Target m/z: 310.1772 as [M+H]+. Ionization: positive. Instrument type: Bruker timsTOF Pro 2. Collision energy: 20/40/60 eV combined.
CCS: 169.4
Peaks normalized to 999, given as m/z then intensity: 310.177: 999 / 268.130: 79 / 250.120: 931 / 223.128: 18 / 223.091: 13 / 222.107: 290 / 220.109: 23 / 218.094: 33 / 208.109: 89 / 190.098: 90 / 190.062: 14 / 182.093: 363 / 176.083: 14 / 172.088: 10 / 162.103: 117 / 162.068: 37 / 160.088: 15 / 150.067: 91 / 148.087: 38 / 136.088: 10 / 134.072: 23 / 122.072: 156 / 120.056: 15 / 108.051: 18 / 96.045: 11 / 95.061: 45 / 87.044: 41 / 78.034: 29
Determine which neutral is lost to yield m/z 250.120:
C3H8O
Best-fit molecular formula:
C15H23N3O4
Which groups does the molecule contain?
ester, methoxy
Can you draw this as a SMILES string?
COC(=O)C1CCc2nnc(C3(OC(C)C)CCOC3)n2C1
